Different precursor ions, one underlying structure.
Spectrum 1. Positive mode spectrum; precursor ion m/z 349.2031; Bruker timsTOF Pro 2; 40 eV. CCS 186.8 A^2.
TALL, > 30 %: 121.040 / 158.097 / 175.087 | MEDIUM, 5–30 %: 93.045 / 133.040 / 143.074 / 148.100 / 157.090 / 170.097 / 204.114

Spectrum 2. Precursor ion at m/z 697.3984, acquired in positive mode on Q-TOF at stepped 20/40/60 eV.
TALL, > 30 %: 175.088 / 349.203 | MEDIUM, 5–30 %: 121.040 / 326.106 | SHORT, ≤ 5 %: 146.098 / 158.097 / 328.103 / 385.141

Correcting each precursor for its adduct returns 348.1958 from 349.2031 as [M+H]+, 348.1956 from 697.3984 as [2M+H]+.
What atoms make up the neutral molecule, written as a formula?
C21H24N4O
Main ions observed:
from the [2M+H]+ precursor, 349.203 C21H25N4O+, 175.088 C10H11N2O+, 158.097 C11H12N+, 146.098 C10H12N+, 121.040 C6H5N2O+
What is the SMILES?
Cc1cccc2c(CCNC(=O)c3ccc(NCC4CC4)nc3)c[nH]c12
